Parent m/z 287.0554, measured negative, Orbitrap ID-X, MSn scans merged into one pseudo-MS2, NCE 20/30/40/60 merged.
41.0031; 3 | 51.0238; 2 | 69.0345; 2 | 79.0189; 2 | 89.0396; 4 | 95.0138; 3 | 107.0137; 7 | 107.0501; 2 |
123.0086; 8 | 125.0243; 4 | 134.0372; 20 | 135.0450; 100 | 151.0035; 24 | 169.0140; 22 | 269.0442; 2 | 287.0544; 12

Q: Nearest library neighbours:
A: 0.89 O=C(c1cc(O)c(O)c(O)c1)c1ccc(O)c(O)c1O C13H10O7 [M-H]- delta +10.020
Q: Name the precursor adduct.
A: [M-H]-
Q: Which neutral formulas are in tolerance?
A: C10H13ClN4O4 (+0.5 ppm), C12H4N10 (+2.2 ppm), C15H12O6 (-2.5 ppm), C13H12ClF3N2 (-5.0 ppm); 25 CHNOPSFCl formulas within 5 ppm
Q: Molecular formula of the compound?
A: C15H12O6
Q: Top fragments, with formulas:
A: 151.0035 C7H3O4-; 135.0450 C8H7O2-; 134.0372 C8H6O2-; 125.0243 C6H5O3-; 123.0086 C6H3O3-; 107.0137 C6H3O2-; 89.0396 C7H5-
Q: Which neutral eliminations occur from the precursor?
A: C9H6O3 (a caffeoyl unit) to 125.0243
Q: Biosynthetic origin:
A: Shikimates and Phenylpropanoids; Flavonoids
Q: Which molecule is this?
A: Okanin
Q: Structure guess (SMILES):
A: O=C(C=Cc1ccc(O)c(O)c1)c1ccc(O)c(O)c1O
Q: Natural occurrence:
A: Cacia confusa, Acacia confusa, Bidens pilosa, Bidens frondosa, among others
